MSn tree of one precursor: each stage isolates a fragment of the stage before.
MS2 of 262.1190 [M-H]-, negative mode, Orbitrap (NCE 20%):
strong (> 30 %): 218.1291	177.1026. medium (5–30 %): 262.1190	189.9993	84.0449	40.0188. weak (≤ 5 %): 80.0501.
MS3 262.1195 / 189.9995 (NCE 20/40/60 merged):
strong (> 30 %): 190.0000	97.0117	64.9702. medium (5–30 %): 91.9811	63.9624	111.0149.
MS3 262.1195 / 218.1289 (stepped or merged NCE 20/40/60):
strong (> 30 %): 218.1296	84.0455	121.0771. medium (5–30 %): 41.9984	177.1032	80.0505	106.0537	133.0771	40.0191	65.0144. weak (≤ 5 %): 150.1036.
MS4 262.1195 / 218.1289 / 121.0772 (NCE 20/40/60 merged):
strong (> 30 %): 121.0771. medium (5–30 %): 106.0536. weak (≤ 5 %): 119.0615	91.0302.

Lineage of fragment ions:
C13H16N3O3-, minus CO2 gives C12H16N3O-, minus C5H7NO gives C7H9N2-
1. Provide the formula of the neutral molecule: C13H17N3O3
2. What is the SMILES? C1CC(c2cc(C(=O)O)n[nH]2)CCN1C(=O)C1CC1
